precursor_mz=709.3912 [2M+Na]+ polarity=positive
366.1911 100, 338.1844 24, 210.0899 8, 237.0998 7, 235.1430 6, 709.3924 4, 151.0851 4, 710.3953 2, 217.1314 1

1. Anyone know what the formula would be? C18H25N5O2
2. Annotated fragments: 366.1911 C18H25N5NaO2+, 210.0899 C12H13NNaO+
3. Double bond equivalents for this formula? 9
4. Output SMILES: CC(C)(O)CCn1nnc(C2(NC(=O)c3ccccc3)CCCC2)n1
5. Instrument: Bruker timsTOF Pro 2
6. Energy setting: 20/40/60 eV combined
7. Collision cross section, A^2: 258.9
